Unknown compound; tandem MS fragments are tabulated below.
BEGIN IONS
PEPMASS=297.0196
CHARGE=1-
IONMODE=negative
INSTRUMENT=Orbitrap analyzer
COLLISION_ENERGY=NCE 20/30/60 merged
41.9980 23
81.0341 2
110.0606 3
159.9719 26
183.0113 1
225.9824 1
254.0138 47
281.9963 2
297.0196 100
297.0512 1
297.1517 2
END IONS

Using [M-H]-, the arithmetic 297.0196 + 1.0073 gives 298.0269 Da for M.
5 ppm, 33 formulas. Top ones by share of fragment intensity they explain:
C8H11FN2O7S -0.7 ppm, 100%
C12H12ClN2O3P -1.8 ppm, 100%
C13H12Cl2N2O2 -2.4 ppm, 99%
Result: C13H12Cl2N2O2 (-2.4 ppm, RDBE 8). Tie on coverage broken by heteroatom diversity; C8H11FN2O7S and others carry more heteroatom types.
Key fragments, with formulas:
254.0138 C12H10Cl2NO-, loss of isocyanic acid (CHNO)
159.9719 C6H4Cl2N-, loss of C7H7NO2
110.0606 C6H8NO-, loss of C7H3Cl2NO
41.9980 CNO-, loss of C12H11Cl2NO; cyanate
Fragment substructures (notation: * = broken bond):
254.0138 *N(C(=O)C(*)(C)C1CC1)c1cc(Cl)cc(Cl)c1
159.9719 *N(*)c1cc(Cl)cc(Cl)c1
It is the C13H12Cl2N2O2 compound drawn as CC1(C2CC2)NC(=O)N(c2cc(Cl)cc(Cl)c2)C1=O.
